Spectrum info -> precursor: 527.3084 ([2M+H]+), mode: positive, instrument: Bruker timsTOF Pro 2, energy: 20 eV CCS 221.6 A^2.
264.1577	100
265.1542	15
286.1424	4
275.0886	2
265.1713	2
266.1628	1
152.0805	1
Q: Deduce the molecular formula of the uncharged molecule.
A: C11H17N7O
Q: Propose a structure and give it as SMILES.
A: c1cc2nnnn2nc1NC(C)C(=O)NC(C)(C)C
